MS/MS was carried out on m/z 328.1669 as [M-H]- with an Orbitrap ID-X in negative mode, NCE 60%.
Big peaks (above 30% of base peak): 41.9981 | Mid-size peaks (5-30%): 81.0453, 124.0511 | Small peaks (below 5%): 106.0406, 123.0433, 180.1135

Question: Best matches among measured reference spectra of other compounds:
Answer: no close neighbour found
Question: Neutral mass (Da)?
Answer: 329.1739
Question: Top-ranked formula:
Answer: C18H23N3O3
Question: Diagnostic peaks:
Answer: 41.9981 = cyanate
Question: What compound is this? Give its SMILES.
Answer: Cc1c(C(=O)NCC(C(=O)O)c2ccccc2)cnn1C(C)(C)C
